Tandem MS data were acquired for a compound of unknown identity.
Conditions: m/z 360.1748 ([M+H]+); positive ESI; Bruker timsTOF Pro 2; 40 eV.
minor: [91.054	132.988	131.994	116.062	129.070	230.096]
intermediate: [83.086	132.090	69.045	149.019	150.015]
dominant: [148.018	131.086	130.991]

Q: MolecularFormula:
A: C19H25N3O2S
Q: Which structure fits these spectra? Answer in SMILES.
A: O=S(=O)(NC1CCc2cc(C)ccc21)c1cnn(C2CCCCC2)c1
